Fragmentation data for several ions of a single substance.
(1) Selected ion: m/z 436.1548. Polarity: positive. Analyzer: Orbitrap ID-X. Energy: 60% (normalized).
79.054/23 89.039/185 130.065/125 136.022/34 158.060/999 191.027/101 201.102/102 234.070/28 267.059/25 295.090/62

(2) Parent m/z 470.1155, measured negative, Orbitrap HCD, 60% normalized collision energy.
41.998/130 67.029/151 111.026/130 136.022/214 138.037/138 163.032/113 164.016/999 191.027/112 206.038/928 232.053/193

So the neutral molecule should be 435.1475 from 436.1548 as [M+H]+, 435.1461 from 470.1155 as [M+Cl]-.
formula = C21H21N7O2S
fragments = from the [M+H]+ precursor, 201.102 C12H13N2O+, 158.060 C10H8NO+, 136.022 C7H6NS+, 130.065 C9H8N+
smiles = N(CCNC(=O)c1cc2ccccc2n1C)C(=O)c1c(-n2cnnn2)sc2c1CCC2
